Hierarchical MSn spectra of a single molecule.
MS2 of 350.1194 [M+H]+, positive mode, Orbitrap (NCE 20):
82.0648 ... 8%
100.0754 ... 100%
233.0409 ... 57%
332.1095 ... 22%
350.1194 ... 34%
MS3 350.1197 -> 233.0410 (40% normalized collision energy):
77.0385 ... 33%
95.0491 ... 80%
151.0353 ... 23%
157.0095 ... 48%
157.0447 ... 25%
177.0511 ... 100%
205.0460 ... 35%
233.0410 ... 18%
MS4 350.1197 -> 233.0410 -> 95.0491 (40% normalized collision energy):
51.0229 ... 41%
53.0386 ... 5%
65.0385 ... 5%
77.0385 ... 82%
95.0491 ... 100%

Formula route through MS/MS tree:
C18H18F2NO4+ -(C5H11NO2)-> C13H7F2O2+ -(C7F2O)-> C6H7O+
Question: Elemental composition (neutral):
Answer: C18H17F2NO4
Question: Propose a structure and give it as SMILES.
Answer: O=C(c1cc(F)c(Oc2ccccc2)c(F)c1)N1CC(O)CC1CO
